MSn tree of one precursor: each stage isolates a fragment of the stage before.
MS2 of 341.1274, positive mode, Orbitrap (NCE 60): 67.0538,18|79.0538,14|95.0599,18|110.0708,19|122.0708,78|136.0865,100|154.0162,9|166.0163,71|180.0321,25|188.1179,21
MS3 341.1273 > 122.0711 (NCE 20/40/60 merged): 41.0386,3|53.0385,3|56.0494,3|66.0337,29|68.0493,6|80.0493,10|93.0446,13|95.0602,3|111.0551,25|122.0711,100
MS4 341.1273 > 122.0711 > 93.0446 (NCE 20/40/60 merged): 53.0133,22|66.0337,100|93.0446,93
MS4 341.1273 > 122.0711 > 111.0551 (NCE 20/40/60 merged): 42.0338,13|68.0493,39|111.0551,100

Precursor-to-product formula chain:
C17H18ClN6+ -(C11H10ClN3)-> C6H8N3+ -(CH3N)-> C5H5N2+
1. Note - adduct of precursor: [M+H]+
2. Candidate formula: C17H17ClN6
3. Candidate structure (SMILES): Cc1ccnc(N2CC3CN(c4ncc(C#N)cc4Cl)CC3C2)n1
